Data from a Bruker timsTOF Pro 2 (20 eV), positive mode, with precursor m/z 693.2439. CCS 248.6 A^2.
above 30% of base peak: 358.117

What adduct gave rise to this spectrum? [2M+Na]+
MolecularFormula: C19H17N3O3
Deduce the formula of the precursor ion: C38H34N6NaO6+
Can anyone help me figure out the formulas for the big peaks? 358.117 C19H17N3NaO3+
